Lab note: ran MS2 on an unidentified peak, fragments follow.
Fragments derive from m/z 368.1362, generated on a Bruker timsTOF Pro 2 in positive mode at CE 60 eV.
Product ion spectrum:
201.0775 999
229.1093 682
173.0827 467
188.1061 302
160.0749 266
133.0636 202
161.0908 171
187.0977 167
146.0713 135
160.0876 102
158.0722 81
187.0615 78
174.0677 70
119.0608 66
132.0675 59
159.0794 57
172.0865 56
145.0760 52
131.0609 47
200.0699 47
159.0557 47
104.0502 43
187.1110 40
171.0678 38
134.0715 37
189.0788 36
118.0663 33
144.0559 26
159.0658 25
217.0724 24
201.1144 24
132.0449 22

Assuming [M+H]+, what neutral mass results? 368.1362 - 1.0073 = 367.1289 Da.
We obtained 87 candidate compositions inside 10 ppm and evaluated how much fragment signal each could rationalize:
C15H18FN5O5 -0.7 ppm, 97%
C16H22N3O5P -2.1 ppm, 94%
C18H17N5O4 +2.4 ppm, 97%
C16H14FN9O -4.4 ppm, 97%
Equal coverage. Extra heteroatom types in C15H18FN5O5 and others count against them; C18H17N5O4 stands (+2.4 ppm, RDBE 13).
Peak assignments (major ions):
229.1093 C12H13N4O+, loss of C6H5NO3
201.0775 C10H9N4O+, loss of C8H9NO3
187.0977 C10H11N4+, loss of C8H7NO4
187.0615 C9H7N4O+, loss of C9H11NO3
173.0827 C9H9N4+, loss of C9H9NO4
172.0865 C10H10N3+, loss of C8H8N2O4
160.0876 C9H10N3+, loss of C9H8N2O4
158.0722 C9H8N3+, loss of C9H10N2O4
146.0713 C8H8N3+, loss of C10H10N2O4
The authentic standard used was N-[3-(4-ethyl-4H-1,2,4-triazol-3-yl)phenyl]-2-(2-nitrophenoxy)acetamide, C18H17N5O4, SMILES CCn1cnnc1-c1cccc(NC(=O)COc2ccccc2[N+](=O)[O-])c1.
